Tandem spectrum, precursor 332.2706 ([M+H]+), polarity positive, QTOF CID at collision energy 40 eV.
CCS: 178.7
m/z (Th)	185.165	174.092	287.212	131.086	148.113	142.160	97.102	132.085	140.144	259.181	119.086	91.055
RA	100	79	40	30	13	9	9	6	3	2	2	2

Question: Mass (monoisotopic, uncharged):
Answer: 331.2624
Question: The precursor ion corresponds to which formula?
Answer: C20H34N3O+
Question: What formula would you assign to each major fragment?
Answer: 287.212 C18H27N2O+; 185.165 C10H21N2O+; 174.092 C11H12NO+; 148.113 C10H14N+; 142.160 C9H20N+; 140.144 C9H18N+; 131.086 C10H11+; 97.102 C7H13+
Question: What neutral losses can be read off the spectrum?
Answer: C2H7N (dimethylamine or ethylamine) to 287.212
Question: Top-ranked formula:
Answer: C20H33N3O
Question: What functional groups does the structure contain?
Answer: tertiary amine; urea; benzene ring
Question: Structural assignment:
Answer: CN(C)CCC(NC(=O)N1CCc2ccccc2CC1)C(C)(C)C
